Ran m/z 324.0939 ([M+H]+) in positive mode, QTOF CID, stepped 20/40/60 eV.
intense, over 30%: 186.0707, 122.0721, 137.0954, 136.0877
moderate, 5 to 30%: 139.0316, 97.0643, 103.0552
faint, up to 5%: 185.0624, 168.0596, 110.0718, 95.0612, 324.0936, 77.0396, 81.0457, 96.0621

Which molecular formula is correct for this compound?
C15H18ClN3OS
SMILES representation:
c1(Cl)ccc(C(C)S(=O)Cc2nnc(C)n2C2CC2)cc1
Name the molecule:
3-{[1-(4-chlorophenyl)ethanesulfinyl]methyl}-4-cyclopropyl-5-methyl-4H-1,2,4-triazole
